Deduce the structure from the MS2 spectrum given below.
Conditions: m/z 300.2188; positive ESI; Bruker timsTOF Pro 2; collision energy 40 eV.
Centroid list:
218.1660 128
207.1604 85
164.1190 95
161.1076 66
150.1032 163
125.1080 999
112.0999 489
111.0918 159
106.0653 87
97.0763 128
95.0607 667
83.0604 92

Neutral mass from [M+H]+: 300.2188 - 1.0073 = 299.2115 Da.
Q: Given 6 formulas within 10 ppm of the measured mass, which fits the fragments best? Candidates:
C17H25N5 +1.8 ppm, 100%
C14H26FN5O -2.1 ppm, 94%
C16H30ClN3 -4.4 ppm, 80%
C14H29N5S -9.5 ppm, 94%
With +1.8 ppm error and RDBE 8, C17H25N5 fits the fragments better than the alternatives.
The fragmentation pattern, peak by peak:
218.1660 C13H20N3+, loss of C4H6N2
150.1032 C8H12N3+, loss of C9H14N2
125.1080 C7H13N2+, loss of C10H13N3
112.0999 C6H12N2+, loss of C11H14N3
111.0918 C6H11N2+, loss of C11H15N3
97.0763 C5H9N2+, loss of C12H17N3
95.0607 C5H7N2+, loss of C12H19N3
Final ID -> N1(CCc2ccccn2)CCN(Cc2nccn2C)C(C)C1 | C17H25N5
